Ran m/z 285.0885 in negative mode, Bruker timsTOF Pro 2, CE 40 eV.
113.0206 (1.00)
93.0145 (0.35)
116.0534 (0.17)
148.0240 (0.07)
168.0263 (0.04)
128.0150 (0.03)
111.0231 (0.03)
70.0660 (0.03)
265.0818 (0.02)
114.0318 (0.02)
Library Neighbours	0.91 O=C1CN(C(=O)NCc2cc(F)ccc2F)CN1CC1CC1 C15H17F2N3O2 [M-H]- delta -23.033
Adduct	[M-H]-
Formula	C13H16F2N2OS
Smiles	O=C(NCc1cc(F)ccc1F)NC1CCSCC1
